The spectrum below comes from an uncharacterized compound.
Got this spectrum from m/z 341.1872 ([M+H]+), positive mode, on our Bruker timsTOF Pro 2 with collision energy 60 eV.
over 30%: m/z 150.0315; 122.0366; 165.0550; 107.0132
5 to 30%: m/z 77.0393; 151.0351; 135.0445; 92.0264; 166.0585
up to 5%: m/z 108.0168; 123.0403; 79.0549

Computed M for [M+H]+: 341.1872 - 1.0073 = 340.1799
Mass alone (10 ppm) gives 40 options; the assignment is C20H24N2O3, error +3.6 ppm, RDBE 10.
Product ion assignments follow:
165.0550 C9H9O3+, loss of C11H16N2
150.0315 C8H6O3+, loss of C12H19N2
135.0445 C8H7O2+, loss of C12H18N2O; methylenedioxybenzyl or methoxybenzoyl
122.0366 C7H6O2+, loss of C13H19N2O
92.0264 C6H4O+, loss of C14H21N2O2
79.0549 C6H7+, loss of C14H18N2O3
77.0393 C6H5+, loss of C14H20N2O3; phenyl
Structural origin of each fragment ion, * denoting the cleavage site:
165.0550 *C(=O)c1c(OC)cccc1OC
135.0445 *c1c(OC)cccc1OC
79.0549 *c1ccccc1
77.0393 *c1ccccc1
Answer: C20H24N2O3, COc1cccc(OC)c1C(=O)N1CCCC(Nc2ccccc2)C1
